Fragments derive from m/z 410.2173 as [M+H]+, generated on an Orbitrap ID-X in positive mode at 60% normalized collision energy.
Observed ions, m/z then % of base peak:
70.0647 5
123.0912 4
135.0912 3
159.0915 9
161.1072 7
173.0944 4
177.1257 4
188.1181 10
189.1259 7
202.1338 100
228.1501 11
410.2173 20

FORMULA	C20H26F3N5O
SMILES	O=C1C(N2CCN(c3nc(C4CC4)nc4c3CCC4)CC2)CCN1CC(F)(F)F
